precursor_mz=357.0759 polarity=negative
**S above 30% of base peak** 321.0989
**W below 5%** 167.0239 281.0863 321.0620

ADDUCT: [M+Cl]-
CANDIDATE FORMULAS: C11H19ClF4N2O2 (-1.9 ppm), C10H20ClN6O2P (-2.8 ppm), C10H20F2O9 (-3.2 ppm), C12H14F4N4O2 (+3.8 ppm); 31 CHNOPSFCl formulas within 5 ppm
FORMULA: C12H14F4N4O2
FRAGMENTS: 321.0989 C12H13F4N4O2-; 281.0863 C12H11F2N4O2-; 167.0239 C5H3F4N2-
NEUTRAL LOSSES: ClH (hydrogen chloride) to 321.0989
SMILES: C1(O)(C(F)F)CC(C(F)F)=NN1C(=O)Cn1nc(C)cc1C
INSTRUMENT: Orbitrap ID-X
COLLISION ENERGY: NCE 15%
